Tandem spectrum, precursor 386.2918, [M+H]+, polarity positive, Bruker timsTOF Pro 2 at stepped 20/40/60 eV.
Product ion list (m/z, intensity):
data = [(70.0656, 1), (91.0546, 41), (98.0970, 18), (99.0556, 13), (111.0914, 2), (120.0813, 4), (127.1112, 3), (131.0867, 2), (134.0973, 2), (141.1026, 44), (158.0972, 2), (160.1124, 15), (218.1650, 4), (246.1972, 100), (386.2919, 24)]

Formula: C22H35N5O
Precursor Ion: C22H36N5O+
Fragments: 246.1972 C15H24N3+, 218.1650 C13H20N3+, 160.1124 C11H14N+, 141.1026 C7H13N2O+, 120.0813 C8H10N+, 99.0556 C4H7N2O+, 98.0970 C6H12N+, 91.0546 C7H7+
Groups: secondary amine, tertiary amine, urea, benzene ring, piperidine, piperazine, pyrrolidine
Smiles: CC1CC(NC(=O)N2CCN(C3CCN(Cc4ccccc4)C3)CC2)CCN1
